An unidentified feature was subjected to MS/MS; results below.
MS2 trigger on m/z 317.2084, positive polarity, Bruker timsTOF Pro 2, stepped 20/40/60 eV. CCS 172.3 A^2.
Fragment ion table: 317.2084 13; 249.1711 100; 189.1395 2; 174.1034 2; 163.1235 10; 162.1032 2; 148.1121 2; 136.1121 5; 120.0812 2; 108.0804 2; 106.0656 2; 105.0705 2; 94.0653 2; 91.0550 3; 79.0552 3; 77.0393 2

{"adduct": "[M+H]+", "formula": "C16H24N6O", "smiles": "COCc1n[nH]c(C2CN(CCn3ccnc3)CC2C2CC2)n1"}
